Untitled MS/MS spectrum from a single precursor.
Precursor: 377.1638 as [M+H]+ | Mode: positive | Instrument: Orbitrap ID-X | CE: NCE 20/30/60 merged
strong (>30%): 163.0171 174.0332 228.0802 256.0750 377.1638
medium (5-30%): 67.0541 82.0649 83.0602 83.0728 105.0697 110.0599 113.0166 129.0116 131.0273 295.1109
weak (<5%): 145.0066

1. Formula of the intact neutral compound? C18H24N4O3S
2. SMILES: Cn1cnc(S(=O)(=O)N2CCC(C(=O)NCCc3ccccc3)CC2)c1
